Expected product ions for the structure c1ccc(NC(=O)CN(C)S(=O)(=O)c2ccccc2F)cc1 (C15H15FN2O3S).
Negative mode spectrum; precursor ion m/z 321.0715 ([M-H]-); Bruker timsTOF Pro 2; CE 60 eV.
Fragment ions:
strong (>30%): 95.0296 [C6H4F-]
medium (5-30%): 75.0234 [C6H3-] 92.0494 [C6H6N-] 166.0653 194.0607
weak (<5%): 77.0386 [C6H5-] 140.9978 180.0825
